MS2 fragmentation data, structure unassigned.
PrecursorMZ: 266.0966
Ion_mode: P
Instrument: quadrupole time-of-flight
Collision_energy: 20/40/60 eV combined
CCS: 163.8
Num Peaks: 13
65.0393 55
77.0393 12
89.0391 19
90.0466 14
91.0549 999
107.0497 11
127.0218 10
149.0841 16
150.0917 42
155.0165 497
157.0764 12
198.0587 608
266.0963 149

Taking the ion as [M+H]+, the neutral mass is 266.0966 - 1.0073 = 265.0893 Da.
Exam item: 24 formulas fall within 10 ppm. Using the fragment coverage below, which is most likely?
C10H9F2N7 +2.2 ppm, 100%
C12H15N3O2S +3.1 ppm, 100%
C7H16ClN7S +6.3 ppm, 99%
C9H13F2N3O4 +7.2 ppm, 99%
Fragment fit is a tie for C12H15N3O2S and C10H9F2N7. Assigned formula C12H15N3O2S (+3.1 ppm, RDBE 7).
The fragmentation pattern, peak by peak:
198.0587 C9H12NO2S+, loss of C3H4N2
155.0165 C7H7O2S+, loss of C5H9N3
91.0549 C7H7+, loss of C5H9N3O2S; benzyl/tropylium
Result: N,N-dimethyl-3-[(1H-pyrazol-1-yl)methyl]benzene-1-sulfonamide | C12H15N3O2S | c1ccnn1Cc1cccc(S(=O)(=O)N(C)C)c1
